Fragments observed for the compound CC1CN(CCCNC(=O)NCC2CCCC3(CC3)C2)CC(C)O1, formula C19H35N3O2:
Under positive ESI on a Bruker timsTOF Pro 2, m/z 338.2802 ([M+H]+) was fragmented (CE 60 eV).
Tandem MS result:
(67.054,17) C5H7+
(70.065,16) C4H8N+
(73.040,9) C2H5N2O+
(79.054,33) C6H7+
(81.070,100) C6H9+
(98.097,22) C6H12N+
(101.071,37) C4H9N2O+
(110.097,14) C7H12N+
(112.112,8) C7H14N+
(123.117,8) C9H15+
(128.107,72) C7H14NO+
(130.123,13) C7H16NO+
(141.103,25) C7H13N2O+
(156.139,18) C9H18NO+
(181.134,8) C10H17N2O+
(199.145,32) C10H19N2O2+
Ion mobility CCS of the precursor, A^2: 190.7
